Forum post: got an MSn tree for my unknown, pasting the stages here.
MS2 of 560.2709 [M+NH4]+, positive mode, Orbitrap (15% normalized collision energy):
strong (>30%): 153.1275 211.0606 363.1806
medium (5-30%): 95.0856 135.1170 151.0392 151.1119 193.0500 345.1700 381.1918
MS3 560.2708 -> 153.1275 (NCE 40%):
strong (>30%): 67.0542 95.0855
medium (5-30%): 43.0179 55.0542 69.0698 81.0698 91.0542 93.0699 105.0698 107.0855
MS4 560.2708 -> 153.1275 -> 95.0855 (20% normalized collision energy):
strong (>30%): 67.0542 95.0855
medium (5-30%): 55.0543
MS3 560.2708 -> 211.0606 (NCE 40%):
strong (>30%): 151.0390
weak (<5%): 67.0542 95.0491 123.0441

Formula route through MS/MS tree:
C26H42NO12+ -(C16H31NO7)-> C10H11O5+
{"formula": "C26H38O12", "class": "Organooxygen compounds / Carbohydrates and carbohydrate conjugates", "np_class": "Terpenoids > Monoterpenoids", "smiles": "CC=C1C(OC2OC(CO)C(O)C(O)C2O)OC=C2C(=O)OC3CC(C(C)CO)C(COC(=O)CC21)C3C", "name": "Jasminin", "main_family": "Oleaceae"}
